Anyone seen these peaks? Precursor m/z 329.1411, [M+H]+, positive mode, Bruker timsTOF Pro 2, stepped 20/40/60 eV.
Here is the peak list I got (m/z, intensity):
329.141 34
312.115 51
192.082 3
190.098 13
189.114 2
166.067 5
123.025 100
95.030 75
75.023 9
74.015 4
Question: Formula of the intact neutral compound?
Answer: C17H17FN4O2
Question: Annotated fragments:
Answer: 312.115 C17H15FN3O2+; 192.082 C11H11FNO+; 166.067 C9H9FNO+; 123.025 C7H4FO+; 95.030 C6H4F+; 75.023 C6H3+
Question: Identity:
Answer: 6-[4-(3-fluorobenzoyl)piperazin-1-yl]pyridine-3-carboxamide
Question: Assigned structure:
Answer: NC(=O)c1ccc(N2CCN(C(=O)c3cccc(F)c3)CC2)nc1
